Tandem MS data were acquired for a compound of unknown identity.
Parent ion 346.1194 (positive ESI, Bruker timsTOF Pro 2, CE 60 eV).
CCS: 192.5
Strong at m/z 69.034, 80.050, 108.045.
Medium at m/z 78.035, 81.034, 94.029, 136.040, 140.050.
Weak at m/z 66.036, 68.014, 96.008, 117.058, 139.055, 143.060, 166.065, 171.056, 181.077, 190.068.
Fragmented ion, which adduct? [M+H]+. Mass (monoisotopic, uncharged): 345.1113. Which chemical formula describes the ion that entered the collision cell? C20H16N3O3+. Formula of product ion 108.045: C6H6NO+. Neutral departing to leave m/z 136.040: C13H10N2O. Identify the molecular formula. C20H15N3O3. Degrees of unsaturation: 15. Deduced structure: N#Cc1ccc(Oc2cccc(NC(=O)c3ncoc3C3CC3)c2)cc1.
